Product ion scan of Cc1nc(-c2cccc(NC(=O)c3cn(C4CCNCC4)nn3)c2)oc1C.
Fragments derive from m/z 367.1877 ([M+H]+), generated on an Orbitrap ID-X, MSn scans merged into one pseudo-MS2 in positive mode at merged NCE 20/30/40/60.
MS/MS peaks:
-----
    42.0339|6 [C2H4N+]
    52.0181|4 [C3H2N+]
    55.0542|32 [C4H7+]
    56.0495|35 [C3H6N+]
    68.0130|4
    82.0651|8 [C5H8N+]
    84.0807|100 [C5H10N+]
    151.0502|12
    151.0866|29
    186.0661|5
    189.1023|6 [C11H13N2O+]
    199.0866|5 [C12H11N2O+]
    215.0816|7 [C12H11N2O2+]
    229.0973|22
    239.0816|22
    241.0972|32
    250.1188|7
    256.1080|35
    284.1143|11 [C14H14N5O2+]
    367.1875|27 [C19H23N6O2+]
-----
